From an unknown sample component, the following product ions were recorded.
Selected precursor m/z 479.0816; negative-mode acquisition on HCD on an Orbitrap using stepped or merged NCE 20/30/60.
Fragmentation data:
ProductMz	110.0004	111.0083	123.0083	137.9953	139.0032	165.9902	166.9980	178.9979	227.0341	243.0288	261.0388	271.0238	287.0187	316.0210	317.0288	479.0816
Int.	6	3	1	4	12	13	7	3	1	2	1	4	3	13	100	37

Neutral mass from [M-H]-: 479.0816 + 1.0073 = 480.0889 Da.
Searched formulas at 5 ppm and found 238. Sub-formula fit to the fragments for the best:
C16H14F2N10O4S +0.1 ppm, 100%
C22H21FO9S -0.3 ppm, 100%
C18H12N10O7 -0.3 ppm, 100%
C18H20N6O6S2 +0.6 ppm, 100%
C21H20O13 -3.2 ppm, 100%
Coverage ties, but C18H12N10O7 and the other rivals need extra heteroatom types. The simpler C21H20O13 is right (-3.2 ppm; RDBE 12).
Taking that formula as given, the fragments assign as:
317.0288 C15H9O8-, loss of an anhydrohexose (C6H10O5)
316.0210 C15H8O8-, loss of C6H11O5
271.0238 C14H7O6-, loss of C7H12O7
110.0004 C5H2O3-, loss of C16H17O10
Each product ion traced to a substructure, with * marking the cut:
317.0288 *Oc1cc2oc(-c3ccc(O)c(O)c3)c(O)c(=O)c2c(O)c1O
316.0210 *Oc1cc2oc(-c3ccc(O)c(O)c3)c(O)c(=O)c2c(O)c1O
Structural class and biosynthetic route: Shikimates and Phenylpropanoids; Flavonoids
Annotated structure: Quercetagitrin (C21H20O13), O=c1c(O)c(-c2ccc(O)c(O)c2)oc2cc(OC3OC(CO)C(O)C(O)C3O)c(O)c(O)c12
